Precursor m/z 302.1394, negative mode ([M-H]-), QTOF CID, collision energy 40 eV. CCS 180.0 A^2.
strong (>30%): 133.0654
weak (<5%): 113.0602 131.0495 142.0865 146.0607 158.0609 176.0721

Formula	C17H21NO4
Fragments	176.0721 C10H10NO2-; 146.0607 C9H8NO-; 133.0654 C9H9O-
Smiles	C1CC1CC(CNC(=O)C1COc2ccccc2C1)C(=O)O
